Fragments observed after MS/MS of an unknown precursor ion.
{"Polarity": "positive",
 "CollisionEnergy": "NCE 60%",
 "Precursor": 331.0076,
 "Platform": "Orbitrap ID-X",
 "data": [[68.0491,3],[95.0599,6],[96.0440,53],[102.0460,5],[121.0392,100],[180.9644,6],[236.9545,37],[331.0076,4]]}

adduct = [M+H]+
formula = C15H11BrN2O2
smiles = Cc1c(C(=O)Nc2cccnc2)oc2ccc(Br)cc12
name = 5-bromo-3-methyl-N-(3-pyridinyl)-1-benzofuran-2-carboxamide
